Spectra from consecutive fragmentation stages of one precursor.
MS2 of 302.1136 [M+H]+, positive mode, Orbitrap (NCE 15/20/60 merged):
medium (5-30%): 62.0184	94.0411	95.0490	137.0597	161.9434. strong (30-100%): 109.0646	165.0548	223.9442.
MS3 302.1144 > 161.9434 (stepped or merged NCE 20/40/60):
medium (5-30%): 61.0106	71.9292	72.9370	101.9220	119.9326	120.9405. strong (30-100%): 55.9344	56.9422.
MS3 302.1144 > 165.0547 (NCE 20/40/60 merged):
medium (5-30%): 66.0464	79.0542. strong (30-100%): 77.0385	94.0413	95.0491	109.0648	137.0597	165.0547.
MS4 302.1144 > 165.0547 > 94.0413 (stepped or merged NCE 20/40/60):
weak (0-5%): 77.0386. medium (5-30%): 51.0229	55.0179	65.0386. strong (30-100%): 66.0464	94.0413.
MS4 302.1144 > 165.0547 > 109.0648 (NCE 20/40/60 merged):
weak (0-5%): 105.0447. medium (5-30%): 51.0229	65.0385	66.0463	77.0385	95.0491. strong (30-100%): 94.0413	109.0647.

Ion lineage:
C15H16N3O4+ -(C6H7N3O)-> C9H9O3+ -(C3H3O2)-> C6H6O+
C15H16N3O4+ -(C6H7N3O)-> C9H9O3+ -(C2O2)-> C7H9O+
1. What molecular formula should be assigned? C15H15N3O4
2. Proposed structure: c1(OC)ccc(C(NC(=O)c2cc(C)ncn2)C(=O)O)cc1
